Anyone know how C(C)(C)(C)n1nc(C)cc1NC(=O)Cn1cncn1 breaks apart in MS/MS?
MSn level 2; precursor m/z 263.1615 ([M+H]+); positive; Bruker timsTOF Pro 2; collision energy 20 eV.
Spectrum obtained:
138.066 ... 100%; 207.099 ... 74%; 189.091 ... 9%; 110.072 ... 8%; 208.107 ... 8%; 70.041 ... 4%; 108.056 ... 4%; 154.100 ... 2%; 195.108 ... 2%
Ion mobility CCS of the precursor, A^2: 160.2
